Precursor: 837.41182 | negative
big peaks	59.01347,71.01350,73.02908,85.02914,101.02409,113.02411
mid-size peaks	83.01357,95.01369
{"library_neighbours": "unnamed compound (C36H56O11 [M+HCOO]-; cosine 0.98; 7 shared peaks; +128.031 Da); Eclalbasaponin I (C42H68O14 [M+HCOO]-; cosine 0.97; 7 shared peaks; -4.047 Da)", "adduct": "[M+HCOO]-", "formula": "C38H64O17", "precursor_ion": "C39H65O19-", "class": "Lipids and lipid-like molecules > Prenol lipids > Terpene glycosides", "groups": "alcohol, glycoside", "smiles": "C1CC2C(=CCC3C(C)(C)C(OC4OC(CO)C(OC5OC(C)C(O)C(O)C5O)C(O)C4O)CCC23C)CC1(C)C(CO)OC1OC(CO)C(O)C(O)C1O", "instrument": "Orbitrap ID-X", "collision_energy": "NCE 15/20/60 merged"}
